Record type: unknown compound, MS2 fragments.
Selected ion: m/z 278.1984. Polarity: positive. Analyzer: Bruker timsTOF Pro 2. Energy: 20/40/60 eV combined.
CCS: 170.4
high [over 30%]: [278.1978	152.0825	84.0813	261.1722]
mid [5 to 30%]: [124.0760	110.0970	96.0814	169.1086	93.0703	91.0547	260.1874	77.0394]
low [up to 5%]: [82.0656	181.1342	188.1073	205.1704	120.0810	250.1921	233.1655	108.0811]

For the [M+H]+ case the neutral comes to 278.1984 - 1.0073 = 277.1911 Da.
7 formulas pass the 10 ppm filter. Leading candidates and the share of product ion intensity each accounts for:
C11H24FN5O2 -1.0 ppm, 57%
C12H28N3O2P -2.9 ppm, 47%
C14H23N5O +3.1 ppm, 100%
C13H28ClN3O -3.5 ppm, 33%
Of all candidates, C14H23N5O explains the product ions best (+3.1 ppm, RDBE 6).
The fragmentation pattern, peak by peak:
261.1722 C14H21N4O+, loss of ammonia (H3N)
152.0825 C7H10N3O+, loss of C7H14N2
124.0760 C7H10NO+, loss of C7H14N4
110.0970 C7H12N+, loss of C7H12N4O
84.0813 C5H10N+, loss of C9H14N4O
Q: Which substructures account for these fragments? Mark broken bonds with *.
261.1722 *C1CC(NC(=O)c2nnn(CC)c2CC)C12CCC2
152.0825 *C(=O)c1nnn(CC)c1CC
110.0970 *C1CC(N)C12CCC2
84.0813 *C(N)C1(*)CCC1
Final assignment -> N-{3-aminospiro[3.3]heptan-1-yl}-1,5-diethyl-1H-1,2,3-triazole-4-carboxamide, C14H23N5O, c1(C(=O)NC2CC(N)C23CCC3)nnn(CC)c1CC
